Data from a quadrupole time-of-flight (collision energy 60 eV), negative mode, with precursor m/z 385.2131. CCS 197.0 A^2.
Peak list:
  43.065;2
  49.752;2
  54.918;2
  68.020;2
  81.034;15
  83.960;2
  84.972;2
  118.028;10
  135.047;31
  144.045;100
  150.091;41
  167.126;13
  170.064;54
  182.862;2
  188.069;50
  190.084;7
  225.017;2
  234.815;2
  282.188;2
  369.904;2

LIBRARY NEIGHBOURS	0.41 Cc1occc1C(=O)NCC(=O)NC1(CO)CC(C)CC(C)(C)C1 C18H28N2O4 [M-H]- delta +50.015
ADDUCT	[M-H]-
FORMULA	C22H30N2O4
SMILES	C1CCCC12CN(C(=O)C1CCCN1C(=O)c1ccccc1O)CC(C)(C)O2
